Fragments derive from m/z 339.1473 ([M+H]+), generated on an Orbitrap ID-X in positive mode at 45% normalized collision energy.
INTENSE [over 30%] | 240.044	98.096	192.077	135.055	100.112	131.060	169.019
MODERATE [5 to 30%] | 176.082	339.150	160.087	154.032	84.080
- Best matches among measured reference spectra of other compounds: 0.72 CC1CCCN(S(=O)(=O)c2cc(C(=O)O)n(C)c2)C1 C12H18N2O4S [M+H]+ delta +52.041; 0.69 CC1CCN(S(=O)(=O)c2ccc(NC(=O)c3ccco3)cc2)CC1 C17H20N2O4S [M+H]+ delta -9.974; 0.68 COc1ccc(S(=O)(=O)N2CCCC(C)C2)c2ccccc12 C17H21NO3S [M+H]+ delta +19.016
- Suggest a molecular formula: C15H22N4O3S
- Which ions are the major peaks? 240.044 C9H10N3O3S+; 176.082 C9H10N3O+; 160.087 C9H10N3+; 100.112 C6H14N+; 98.096 C6H12N+; 84.080 C5H10N+
- Notable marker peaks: 84.080 = tetrahydropyridinium (piperidine type)
- Structure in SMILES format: Cc1nnc(-c2c(C)[nH]c(C)c2S(=O)(=O)N2CCCC(C)C2)o1
